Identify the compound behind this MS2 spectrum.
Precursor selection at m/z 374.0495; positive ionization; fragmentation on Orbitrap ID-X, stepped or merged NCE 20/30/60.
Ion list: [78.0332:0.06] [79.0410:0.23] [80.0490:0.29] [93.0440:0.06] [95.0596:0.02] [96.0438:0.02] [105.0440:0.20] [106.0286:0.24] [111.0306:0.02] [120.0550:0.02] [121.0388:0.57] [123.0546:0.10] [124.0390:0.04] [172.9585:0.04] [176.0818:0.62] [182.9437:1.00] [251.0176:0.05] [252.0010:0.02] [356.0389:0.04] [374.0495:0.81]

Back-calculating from [M+H]+, 374.0495 - 1.0073 yields a neutral mass of 373.0422 Da.
Allowing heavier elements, C17H16BrN3O2 fits at -1.0 ppm (RDBE 11).
Subformula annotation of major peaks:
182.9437 C7H4BrO+, loss of C10H13N3O
176.0818 C9H10N3O+, loss of C8H7BrO
121.0388 C6H5N2O+, loss of C11H12BrNO
106.0286 C6H4NO+, loss of C11H13BrN2O
105.0440 C6H5N2+, loss of C11H12BrNO2
80.0490 C5H6N+, loss of C12H11BrN2O2
79.0410 C5H5N+, loss of C12H12BrN2O2
Confirmed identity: 5-(4-bromophenyl)-3-ethyl-1-isonicotinoyl-4,5-dihydro-1H-pyrazol-5-ol, C17H16BrN3O2, c1cnccc1C(=O)N1N=C(CC)CC1(O)c1ccc(Br)cc1
